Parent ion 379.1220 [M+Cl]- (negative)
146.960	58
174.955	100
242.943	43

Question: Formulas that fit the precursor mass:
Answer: C22H20N2O2 (+0.4 ppm), C15H25F4O2P (-0.7 ppm), C14H21F5N2O2 (+0.8 ppm), C11H25FN4O5S (-1.1 ppm); 32 CHNOPSFCl formulas within 5 ppm
Question: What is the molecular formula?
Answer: C22H20N2O2
Question: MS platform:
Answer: Orbitrap ID-X
Question: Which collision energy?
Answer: merged NCE 15/20/60
